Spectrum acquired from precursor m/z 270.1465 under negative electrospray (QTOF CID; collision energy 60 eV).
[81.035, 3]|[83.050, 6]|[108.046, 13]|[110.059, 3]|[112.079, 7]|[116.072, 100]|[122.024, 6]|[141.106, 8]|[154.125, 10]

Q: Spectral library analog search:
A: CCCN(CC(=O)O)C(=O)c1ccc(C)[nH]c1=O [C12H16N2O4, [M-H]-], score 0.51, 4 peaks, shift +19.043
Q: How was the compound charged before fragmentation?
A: [M-H]-
Q: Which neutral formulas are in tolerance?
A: C12H21N3O4 (+2.1 ppm), C9H22FN3O5 (-2.1 ppm), C7H22ClN7O2 (+5.3 ppm), C11H24F2NO2P (+9.2 ppm), C12H22ClN5 (-9.6 ppm); 12 CHNOPSFCl formulas within 10 ppm
Q: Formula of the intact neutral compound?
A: C12H21N3O4
Q: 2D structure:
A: CC(C)N(CC(=O)O)C(=O)C1CCCN(C(N)=O)C1
